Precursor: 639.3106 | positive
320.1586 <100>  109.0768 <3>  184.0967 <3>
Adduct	[2M+H]+
Formula	C14H20F3N3O2
Rdbe	5
Smiles	C1CN(C(=O)Cc2cnn(C)c2C)CCC(O)(C(F)(F)F)C1
Instrument	Bruker timsTOF Pro 2
Collision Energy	20/40/60 eV combined
Ccs	224.4
